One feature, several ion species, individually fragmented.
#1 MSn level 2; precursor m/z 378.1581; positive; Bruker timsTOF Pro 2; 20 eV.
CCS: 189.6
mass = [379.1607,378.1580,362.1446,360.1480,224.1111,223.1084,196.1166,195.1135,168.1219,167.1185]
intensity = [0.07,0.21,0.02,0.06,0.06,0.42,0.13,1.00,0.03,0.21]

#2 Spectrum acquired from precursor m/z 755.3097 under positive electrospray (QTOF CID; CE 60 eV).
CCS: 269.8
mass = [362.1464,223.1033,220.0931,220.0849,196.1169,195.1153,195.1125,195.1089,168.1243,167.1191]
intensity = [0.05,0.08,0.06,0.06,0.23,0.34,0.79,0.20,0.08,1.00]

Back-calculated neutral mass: 377.1508 from 378.1581 as [M+H]+; 377.1512 from 755.3097 as [2M+H]+.
- Deduce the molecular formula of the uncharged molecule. C19H24ClN3O3
- Annotated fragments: from the [2M+H]+ precursor, 195.1125 C10H15N2O2+; 167.1191 C9H15N2O+
- Structure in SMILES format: Cc1cc(C)c(NC(=O)CN2C(=O)NC3(CCC(C)CC3)C2=O)c(Cl)c1
